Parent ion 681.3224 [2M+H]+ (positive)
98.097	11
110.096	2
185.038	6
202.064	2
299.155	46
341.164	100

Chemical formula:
C15H24N4O3S
Which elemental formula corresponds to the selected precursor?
C30H49N8O6S2+
What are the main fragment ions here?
341.164 C15H25N4O3S+; 185.038 C7H9N2O2S+; 98.097 C6H12N+
Give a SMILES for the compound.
CC(=O)N1CCC(CNS(=O)(=O)c2cn3c(n2)CCCC3)CC1
Instrument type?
Bruker timsTOF Pro 2
Energy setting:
60 eV
Collision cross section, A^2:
241.5
